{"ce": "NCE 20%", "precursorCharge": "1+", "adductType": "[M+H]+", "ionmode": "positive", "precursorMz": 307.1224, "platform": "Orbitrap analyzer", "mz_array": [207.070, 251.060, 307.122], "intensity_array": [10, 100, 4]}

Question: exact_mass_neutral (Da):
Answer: 306.1150
Question: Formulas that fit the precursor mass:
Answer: C14H18N4O2S (+0.3 ppm), C9H21F3N4S2 (-2.8 ppm), C9H18F4N4OS (+4.5 ppm), C13H22O6S (+4.6 ppm); 21 CHNOPSFCl formulas within 5 ppm
Question: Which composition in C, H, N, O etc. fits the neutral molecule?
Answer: C14H18N4O2S
Question: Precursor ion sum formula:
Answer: C14H19N4O2S+
Question: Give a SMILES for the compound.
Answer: N1(c2ncnc3ccsc23)CC(NC(=O)OC(C)(C)C)C1
